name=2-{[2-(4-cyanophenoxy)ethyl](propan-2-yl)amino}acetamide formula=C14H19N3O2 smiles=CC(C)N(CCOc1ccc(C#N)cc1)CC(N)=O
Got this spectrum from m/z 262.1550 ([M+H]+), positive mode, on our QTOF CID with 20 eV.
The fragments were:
{"mz": [175.0871,217.1341,262.1551,220.1085], "intensity": [100,47,23,22], "ion": ["C10H11N2O+","C13H17N2O+","C14H20N3O2+","C11H14N3O2+"]}
